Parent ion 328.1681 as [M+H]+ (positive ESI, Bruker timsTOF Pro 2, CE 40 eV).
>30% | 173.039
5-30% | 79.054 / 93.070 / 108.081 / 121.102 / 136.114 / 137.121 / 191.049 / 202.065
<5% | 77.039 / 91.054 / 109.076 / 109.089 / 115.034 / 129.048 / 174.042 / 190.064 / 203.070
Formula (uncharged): C15H25N3O3S. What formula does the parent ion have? C15H26N3O3S+. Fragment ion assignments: 137.121 C9H15N+; 136.114 C9H14N+; 93.070 C7H9+. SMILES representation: C1CN(S(=O)(=O)c2cn(CC)c(C)n2)CC2CCCCC12O.
